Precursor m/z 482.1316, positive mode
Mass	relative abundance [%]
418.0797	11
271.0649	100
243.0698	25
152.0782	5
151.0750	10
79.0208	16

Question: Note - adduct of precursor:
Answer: [M+H]+
Question: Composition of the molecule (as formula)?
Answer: C23H23N5O3S2
Question: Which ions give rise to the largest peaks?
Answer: 418.0797 C21H16N5OS2+; 271.0649 C13H11N4OS+; 243.0698 C12H11N4S+
Question: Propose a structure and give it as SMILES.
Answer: CCOC(=O)c1c(NC(=O)CSc2nnc3c4ccccc4n(CC)c3n2)sc2c1CCC2
Question: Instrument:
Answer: Orbitrap ID-X
Question: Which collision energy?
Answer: NCE 20/30/60 merged
